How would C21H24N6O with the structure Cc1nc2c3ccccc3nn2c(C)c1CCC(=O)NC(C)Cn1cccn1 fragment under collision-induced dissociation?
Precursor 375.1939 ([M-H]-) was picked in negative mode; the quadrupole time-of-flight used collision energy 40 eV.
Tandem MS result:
67.031; 31% = C3H3N2-
167.073; 9%
196.088; 22% = C12H10N3-
196.114; 37%
208.088; 14% = C13H10N3-
224.120; 100% = C14H14N3-
250.099; 30% = C15H12N3O-
CCS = 188.9
